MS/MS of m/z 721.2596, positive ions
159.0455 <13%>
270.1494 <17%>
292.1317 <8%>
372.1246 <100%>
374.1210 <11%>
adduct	[2M+Na]+
formula	C18H23NO4S
fragments	372.1246 C18H23NNaO4S+, 292.1317 C17H19NNaO2+, 159.0455 C5H12NaO2S+
smiles	Cc1c(C(=O)N(C)C2CCCCC2S(C)(=O)=O)oc2ccccc12
instrument	Bruker timsTOF Pro 2
collision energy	60 eV
ccs	259.6
